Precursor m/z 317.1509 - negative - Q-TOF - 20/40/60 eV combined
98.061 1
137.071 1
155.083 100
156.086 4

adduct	[M-H]-
candidate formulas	C17H22N2O4 (+0.7 ppm), C10H22N8O2S (-1.5 ppm), C11H23N6O3P (+3.9 ppm), C18H23FN2S (+5.0 ppm), C10H19FN8O3 (+5.5 ppm); 35 CHNOPSFCl formulas within 10 ppm
formula	C17H22N2O4
fragments	155.083 C7H11N2O2-
rdbe	8
smiles	CN1CCC(C(=O)NCC(C)(C(=O)O)c2ccccc2)CC1=O
name	2-methyl-3-[(1-methyl-2-oxopiperidin-4-yl)formamido]-2-phenylpropanoic acid
